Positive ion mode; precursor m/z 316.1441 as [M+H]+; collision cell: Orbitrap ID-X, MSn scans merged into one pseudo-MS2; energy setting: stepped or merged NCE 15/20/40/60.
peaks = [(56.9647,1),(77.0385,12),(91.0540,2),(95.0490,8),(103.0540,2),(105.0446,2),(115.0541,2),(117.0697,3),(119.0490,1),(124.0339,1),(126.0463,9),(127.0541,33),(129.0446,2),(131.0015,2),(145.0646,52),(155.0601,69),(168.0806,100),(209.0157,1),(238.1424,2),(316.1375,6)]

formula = C20H17N3O
diagnostic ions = 77.0385 = phenyl
smiles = CC(=Nn1c(C)cc(C)c(C#N)c1=O)c1ccc2ccccc2c1
name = 4,6-dimethyl-1-{[(1E)-1-(2-naphthyl)ethylidene]amino}-2-oxo-1,2-dihydropyridine-3-carbonitrile
